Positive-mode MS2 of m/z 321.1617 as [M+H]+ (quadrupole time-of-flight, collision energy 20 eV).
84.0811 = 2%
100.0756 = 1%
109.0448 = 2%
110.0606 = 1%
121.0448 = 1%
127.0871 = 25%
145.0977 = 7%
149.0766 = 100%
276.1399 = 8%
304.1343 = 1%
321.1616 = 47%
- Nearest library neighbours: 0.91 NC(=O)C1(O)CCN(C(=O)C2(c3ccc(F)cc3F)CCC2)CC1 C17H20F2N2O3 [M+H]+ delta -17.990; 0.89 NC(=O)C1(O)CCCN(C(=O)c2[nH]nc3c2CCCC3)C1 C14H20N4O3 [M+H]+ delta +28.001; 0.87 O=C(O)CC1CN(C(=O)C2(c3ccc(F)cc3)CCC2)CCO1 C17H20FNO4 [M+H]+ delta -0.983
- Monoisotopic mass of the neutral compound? 320.1536
- From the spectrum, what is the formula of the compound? C17H21FN2O3
- Calculated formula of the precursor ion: C17H22FN2O3+
- Motif-indicating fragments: 84.0811 = tetrahydropyridinium (piperidine type)
- Known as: 1-[1-(3-fluorophenyl)cyclobutanecarbonyl]-3-hydroxypiperidine-3-carboxamide
- Output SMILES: NC(=O)C1(O)CCCN(C(=O)C2(c3cccc(F)c3)CCC2)C1
